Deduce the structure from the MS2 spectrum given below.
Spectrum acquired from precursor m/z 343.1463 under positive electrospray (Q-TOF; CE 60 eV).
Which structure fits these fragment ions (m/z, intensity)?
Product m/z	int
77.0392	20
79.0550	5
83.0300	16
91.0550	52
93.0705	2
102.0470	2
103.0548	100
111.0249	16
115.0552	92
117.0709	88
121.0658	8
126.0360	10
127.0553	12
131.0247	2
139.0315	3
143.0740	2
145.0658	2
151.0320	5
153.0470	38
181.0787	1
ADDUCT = [M+H]+
PRECURSOR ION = C19H20FN2O3+
FORMULA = C19H19FN2O3
RDBE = 11
GROUPS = alcohol; benzene ring; aryl fluoride
SMILES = CCOc1ccc(-c2noc(CC(O)Cc3ccccc3)n2)cc1F
